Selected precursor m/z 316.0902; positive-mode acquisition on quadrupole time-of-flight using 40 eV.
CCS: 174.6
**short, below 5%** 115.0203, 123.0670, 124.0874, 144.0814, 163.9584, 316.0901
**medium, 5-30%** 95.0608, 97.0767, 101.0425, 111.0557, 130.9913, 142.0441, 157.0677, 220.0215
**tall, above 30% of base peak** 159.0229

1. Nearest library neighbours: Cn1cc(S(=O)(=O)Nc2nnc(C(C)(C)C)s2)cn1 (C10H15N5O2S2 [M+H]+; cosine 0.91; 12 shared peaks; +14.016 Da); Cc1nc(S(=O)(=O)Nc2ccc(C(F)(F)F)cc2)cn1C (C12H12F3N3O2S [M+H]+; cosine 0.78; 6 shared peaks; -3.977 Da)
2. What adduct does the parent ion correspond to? [M+H]+
3. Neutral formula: C11H17N5O2S2
4. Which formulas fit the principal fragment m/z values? 220.0215 C6H10N3O2S2+; 159.0229 C5H7N2O2S+; 142.0441 C5H8N3S+; 130.9913 C3H3N2O2S+; 97.0767 C5H9N2+; 95.0608 C5H7N2+
5. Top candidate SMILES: CCn1cc(S(=O)(=O)Nc2nnc(C(C)(C)C)s2)cn1
6. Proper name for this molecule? N-(5-tert-butyl-1,3,4-thiadiazol-2-yl)-1-ethyl-1H-pyrazole-4-sulfonamide
